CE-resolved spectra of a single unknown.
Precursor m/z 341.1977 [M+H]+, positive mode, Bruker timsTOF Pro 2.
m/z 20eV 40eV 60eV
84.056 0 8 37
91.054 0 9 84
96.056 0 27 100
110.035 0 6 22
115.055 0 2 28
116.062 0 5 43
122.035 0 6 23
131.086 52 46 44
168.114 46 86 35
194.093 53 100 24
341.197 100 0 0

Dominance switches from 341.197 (C19H25N4O2+) to 96.056 (C4H6N3+) across the collision energy range.
What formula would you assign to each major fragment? 194.093 C9H12N3O2+, 168.114 C8H14N3O+, 131.086 C10H11+, 122.035 C5H4N3O+, 116.062 C9H8+, 115.055 C9H7+, 110.035 C4H4N3O+, 96.056 C4H6N3+. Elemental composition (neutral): C19H24N4O2. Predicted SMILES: O=C(NCc1ccc(C2CC2)cc1)Nc1ccnn1CC1CCOC1.
